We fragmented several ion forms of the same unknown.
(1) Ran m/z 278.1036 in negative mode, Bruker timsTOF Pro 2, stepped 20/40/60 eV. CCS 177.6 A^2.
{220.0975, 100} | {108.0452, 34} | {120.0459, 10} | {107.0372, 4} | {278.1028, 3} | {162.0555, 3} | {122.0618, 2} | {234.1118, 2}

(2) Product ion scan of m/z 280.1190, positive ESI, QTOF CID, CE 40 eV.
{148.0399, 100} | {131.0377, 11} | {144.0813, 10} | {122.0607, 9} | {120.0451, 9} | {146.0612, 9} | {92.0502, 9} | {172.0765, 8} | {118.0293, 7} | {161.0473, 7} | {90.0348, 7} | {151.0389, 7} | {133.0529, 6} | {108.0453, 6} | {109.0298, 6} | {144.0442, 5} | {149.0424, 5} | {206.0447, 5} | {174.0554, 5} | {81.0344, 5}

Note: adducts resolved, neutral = 279.1109 from 278.1036 as [M-H]-; 279.1117 from 280.1190 as [M+H]+.
1. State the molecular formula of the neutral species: C14H17NO5
2. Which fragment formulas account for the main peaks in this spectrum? from the [M-H]- precursor, 220.0975 C12H14NO3-, 120.0459 C7H6NO-, 108.0452 C6H6NO-
3. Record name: 2-[3-(3-methoxycyclobutaneamido)phenoxy]acetic acid
4. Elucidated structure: COC1CC(C(=O)Nc2cccc(OCC(=O)O)c2)C1
